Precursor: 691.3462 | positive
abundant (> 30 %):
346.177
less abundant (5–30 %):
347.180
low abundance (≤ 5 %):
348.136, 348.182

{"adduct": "[2M+H]+", "formula": "C18H23N3O4", "rdbe": "9", "instrument": "Bruker timsTOF Pro 2", "collision_energy": "20 eV", "ccs": "265.9"}
